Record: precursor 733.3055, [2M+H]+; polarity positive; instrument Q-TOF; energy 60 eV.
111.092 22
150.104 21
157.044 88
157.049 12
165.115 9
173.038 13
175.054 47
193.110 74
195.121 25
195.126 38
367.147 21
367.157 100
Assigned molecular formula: C15H22N6O3S. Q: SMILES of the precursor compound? CC(C)c1nc(S(=O)(=O)NC2CCCN(c3ccnn3C)C2=O)c[nH]1. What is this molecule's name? N-[1-(1-methyl-1H-pyrazol-5-yl)-2-oxopiperidin-3-yl]-2-(propan-2-yl)-1H-imidazole-4-sulfonamide.
